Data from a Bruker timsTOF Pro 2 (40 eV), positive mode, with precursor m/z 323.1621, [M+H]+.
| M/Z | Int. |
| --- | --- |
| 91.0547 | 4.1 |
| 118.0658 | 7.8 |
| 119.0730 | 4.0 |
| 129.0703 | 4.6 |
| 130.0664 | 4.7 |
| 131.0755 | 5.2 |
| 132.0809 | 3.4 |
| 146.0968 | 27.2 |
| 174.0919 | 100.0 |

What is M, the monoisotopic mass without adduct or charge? 322.1542
Composition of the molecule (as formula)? C17H18N6O
Which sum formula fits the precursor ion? C17H19N6O+
Which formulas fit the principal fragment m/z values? 174.0919 C11H12NO+, 146.0968 C10H12N+, 130.0664 C9H8N+, 129.0703 C10H9+, 118.0658 C8H8N+
Any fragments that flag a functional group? 91.0547 = benzyl/tropylium
Molecular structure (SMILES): Cn1ncc2c(NCc3cccc(N4CCCC4=O)c3)ncnc21
